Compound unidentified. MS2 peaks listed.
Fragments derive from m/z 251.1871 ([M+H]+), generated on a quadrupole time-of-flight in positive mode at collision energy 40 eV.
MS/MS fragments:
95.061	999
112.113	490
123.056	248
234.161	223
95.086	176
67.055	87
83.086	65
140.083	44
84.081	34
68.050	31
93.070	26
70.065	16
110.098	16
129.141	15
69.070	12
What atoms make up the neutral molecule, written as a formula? C13H22N4O. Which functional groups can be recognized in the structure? amide; primary amine; piperidine; pyrazole. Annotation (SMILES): CC1CCCN(C(=O)Cc2cnn(C)c2)C1CN.
